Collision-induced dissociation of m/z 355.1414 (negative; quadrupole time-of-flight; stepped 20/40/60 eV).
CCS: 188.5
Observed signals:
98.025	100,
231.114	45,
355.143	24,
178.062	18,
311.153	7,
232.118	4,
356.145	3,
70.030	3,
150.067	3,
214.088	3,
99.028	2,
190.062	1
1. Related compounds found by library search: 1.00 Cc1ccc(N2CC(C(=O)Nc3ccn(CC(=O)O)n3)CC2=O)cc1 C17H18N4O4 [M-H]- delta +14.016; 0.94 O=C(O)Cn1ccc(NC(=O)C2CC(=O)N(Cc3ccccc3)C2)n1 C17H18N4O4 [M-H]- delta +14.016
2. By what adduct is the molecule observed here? [M-H]-
3. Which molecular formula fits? C18H20N4O4
4. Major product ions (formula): 311.153 C17H19N4O2-; 231.114 C13H15N2O2-; 178.062 C8H8N3O2-; 150.067 C7H8N3O-; 98.025 C4H4NO2-; 70.030 C3H4NO-
5. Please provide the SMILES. CCc1ccc(N2CC(C(=O)Nc3ccn(CC(=O)O)n3)CC2=O)cc1
